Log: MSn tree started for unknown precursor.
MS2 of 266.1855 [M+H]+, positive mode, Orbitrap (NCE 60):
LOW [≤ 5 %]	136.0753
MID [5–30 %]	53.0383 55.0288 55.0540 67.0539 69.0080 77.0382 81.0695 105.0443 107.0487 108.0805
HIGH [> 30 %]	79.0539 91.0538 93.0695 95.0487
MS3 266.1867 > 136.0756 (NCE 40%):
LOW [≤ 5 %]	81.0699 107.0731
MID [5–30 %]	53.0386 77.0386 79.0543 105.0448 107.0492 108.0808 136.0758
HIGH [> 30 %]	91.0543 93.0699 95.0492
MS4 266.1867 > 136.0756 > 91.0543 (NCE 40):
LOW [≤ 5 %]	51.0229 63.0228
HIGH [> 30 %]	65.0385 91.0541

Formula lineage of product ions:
C14H24N3O2+ -(C6H14N2O)-> C8H10NO+ -(CH3NO)-> C7H7+
Q: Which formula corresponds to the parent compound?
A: C14H23N3O2
Q: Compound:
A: 2-ethoxy-6-[3-(propan-2-yl)-1,2,4-oxadiazol-5-yl]-6-azaspiro[3.4]octane
Q: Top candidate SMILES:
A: CCOC1CC2(CCN(c3nc(C(C)C)no3)C2)C1
